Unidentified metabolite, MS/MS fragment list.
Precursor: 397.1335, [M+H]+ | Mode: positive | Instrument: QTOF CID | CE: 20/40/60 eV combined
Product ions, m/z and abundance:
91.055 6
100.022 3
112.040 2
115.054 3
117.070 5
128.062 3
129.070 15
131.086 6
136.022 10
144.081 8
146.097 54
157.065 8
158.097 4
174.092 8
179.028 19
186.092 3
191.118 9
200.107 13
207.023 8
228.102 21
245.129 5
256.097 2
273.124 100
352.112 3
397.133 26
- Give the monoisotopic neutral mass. 396.1256
- Neutral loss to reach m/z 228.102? C6H7N3OS
- What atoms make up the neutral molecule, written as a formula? C20H20N4O3S
- What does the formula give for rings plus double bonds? 13
- Which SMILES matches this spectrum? NC(=O)C1(c2ccccc2)CCN(C(=O)CCc2nc(-c3cccs3)no2)C1
